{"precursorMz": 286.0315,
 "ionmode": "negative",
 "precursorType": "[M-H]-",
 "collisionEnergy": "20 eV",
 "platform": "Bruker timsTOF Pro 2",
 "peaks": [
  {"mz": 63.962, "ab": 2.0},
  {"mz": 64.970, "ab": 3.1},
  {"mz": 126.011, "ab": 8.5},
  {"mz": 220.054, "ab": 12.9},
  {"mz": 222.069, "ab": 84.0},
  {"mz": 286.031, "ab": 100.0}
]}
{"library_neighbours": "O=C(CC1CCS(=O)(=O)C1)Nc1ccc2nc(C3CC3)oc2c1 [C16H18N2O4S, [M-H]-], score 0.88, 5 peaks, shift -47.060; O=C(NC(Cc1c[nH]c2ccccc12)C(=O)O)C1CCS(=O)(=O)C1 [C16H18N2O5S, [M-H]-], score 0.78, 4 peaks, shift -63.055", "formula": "C12H14ClNO3S", "precursor_ion": "C12H13ClNO3S-", "fragments": "222.069 C12H13ClNO-; 220.054 C12H11ClNO-; 126.011 C6H5ClN-; 64.970 HO2S-", "neutral_losses": "O2S (sulfur dioxide) to 222.069", "smiles": "c1cc(Cl)cc(NC(=O)CC2CCS(=O)(=O)C2)c1", "name": "N-(3-chlorophenyl)-2-(1,1-dioxo-1lambda6-thiolan-3-yl)acetamide"}
